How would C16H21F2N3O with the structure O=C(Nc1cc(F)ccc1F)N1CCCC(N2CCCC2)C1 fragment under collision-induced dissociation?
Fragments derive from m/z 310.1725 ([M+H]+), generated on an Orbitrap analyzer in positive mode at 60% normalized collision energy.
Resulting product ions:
short, below 5%	42.0337, 72.0803, 82.0647, 110.0596, 112.0752
medium, 5-30%	55.0539, 67.0538
tall, above 30% of base peak	56.0492, 84.0803
